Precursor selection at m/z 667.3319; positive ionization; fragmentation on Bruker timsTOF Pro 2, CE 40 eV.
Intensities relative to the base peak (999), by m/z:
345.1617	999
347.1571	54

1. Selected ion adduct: [2M+Na]+
2. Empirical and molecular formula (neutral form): C17H26N2O2S
